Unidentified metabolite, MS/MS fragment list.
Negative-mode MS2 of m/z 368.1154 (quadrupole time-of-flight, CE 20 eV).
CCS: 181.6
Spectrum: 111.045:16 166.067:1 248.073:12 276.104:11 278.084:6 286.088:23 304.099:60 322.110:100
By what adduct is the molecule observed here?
[M+HCOO]-
Which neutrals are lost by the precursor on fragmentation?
CH2O2 (formic acid from the adduct) to 322.110
So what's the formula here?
C16H18FNO5
Inferred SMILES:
O=C(NC1CCOc2ccc(F)cc21)C1=CC(O)C(O)C(O)C1
